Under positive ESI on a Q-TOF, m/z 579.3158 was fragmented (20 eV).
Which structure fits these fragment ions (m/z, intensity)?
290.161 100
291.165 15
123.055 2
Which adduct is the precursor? [2M+H]+. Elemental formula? C14H19N5O2. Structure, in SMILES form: Cc1c(C(=O)NC2CCCC2Oc2cn[nH]c2)cnn1C. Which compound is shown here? 1,5-dimethyl-N-[(1S,2R)-2-(1H-pyrazol-4-yloxy)cyclopentyl]-1H-pyrazole-4-carboxamide.
